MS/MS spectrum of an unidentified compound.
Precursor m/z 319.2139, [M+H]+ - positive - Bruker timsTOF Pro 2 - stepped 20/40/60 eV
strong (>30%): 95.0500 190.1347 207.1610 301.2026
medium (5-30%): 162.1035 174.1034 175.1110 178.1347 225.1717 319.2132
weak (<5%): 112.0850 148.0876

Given [M+H]+, one obtains M = 319.2139 - 1.0073 = 318.2066 Da.
14 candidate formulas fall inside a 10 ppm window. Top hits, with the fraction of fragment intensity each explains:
C15H31N2O3P -1.9 ppm, 96%
C17H26N4O2 +3.3 ppm, 99%
C10H23FN10O +8.1 ppm, 98%
The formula C17H26N4O2 best accounts for the observed fragments, at +3.3 ppm and RDBE 7.
Explaining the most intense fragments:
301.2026 C17H25N4O+, loss of water (H2O)
225.1717 C11H21N4O+, loss of C6H6O
207.1610 C11H19N4+, loss of C6H8O2
190.1347 C11H16N3+, loss of C6H11NO2
178.1347 C10H16N3+, loss of C7H11NO2
162.1035 C9H12N3+, loss of C8H15NO2
95.0500 C6H7O+, loss of C11H20N4O
Observed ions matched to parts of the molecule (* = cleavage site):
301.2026 *C1CC(c2nnc(C(C)C)[nH]2)CC1CNC(=O)C=C1CCC1
225.1717 *NCC1CC(c2nnc(C(C)C)[nH]2)CC1O
207.1610 *NCC1CC(c2nnc(C(C)C)[nH]2)CC1*
190.1347 *CC1CC(c2nnc(C(C)C)[nH]2)CC1*
Verdict: CC(C)c1nnc(C2CC(O)C(CNC(=O)C=C3CCC3)C2)[nH]1 (formula C17H26N4O2).
